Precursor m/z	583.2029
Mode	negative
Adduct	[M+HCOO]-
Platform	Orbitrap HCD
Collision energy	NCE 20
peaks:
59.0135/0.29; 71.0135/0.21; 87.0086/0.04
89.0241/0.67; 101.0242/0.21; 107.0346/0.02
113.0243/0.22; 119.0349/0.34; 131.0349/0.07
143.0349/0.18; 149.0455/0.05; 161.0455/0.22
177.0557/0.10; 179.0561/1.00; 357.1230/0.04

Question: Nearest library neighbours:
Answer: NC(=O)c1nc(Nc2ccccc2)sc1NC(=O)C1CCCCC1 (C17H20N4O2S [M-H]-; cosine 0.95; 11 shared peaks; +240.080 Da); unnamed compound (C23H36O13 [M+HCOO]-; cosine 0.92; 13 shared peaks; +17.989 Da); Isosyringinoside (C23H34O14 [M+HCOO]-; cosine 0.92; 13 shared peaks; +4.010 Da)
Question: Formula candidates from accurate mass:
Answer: C26H34O12 (-0.6 ppm), C19H31F5N4O8 (-2.8 ppm), C16H34F3N8O5PS (-2.9 ppm); 234 CHNOPSFCl formulas within 5 ppm
Question: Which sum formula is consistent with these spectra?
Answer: C26H34O12
Question: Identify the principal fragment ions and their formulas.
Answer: 179.0561 C6H11O6-; 161.0455 C6H9O5-; 119.0349 C4H7O4-; 113.0243 C5H5O3-; 101.0242 C4H5O3-; 89.0241 C3H5O3-; 71.0135 C3H3O2-; 59.0135 C2H3O2-
Question: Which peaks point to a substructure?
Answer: 113.0243 = hexuronic-acid or hexose ring fragment; 59.0135 = acetate or sugar cross-ring ion
Question: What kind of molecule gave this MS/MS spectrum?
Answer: Organooxygen compounds / Carbohydrates and carbohydrate conjugates
Question: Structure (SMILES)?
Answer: O1C(CO)C(O)C(O)C(O)C1OC(c1ccc(OC)c(O)c1)C(CO)Oc1ccc(C=CCO)cc1OC
